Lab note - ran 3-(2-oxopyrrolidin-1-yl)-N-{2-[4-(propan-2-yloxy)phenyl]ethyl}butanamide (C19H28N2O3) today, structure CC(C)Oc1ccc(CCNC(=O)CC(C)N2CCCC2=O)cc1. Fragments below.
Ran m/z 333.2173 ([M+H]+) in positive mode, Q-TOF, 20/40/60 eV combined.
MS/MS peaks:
peakList = {
    84.0817: 4,
    86.0607: 6,
    112.0765: 100,
    121.0654: 5,
    154.0873: 87,
    333.2186: 7
}
CCS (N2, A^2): 179.9
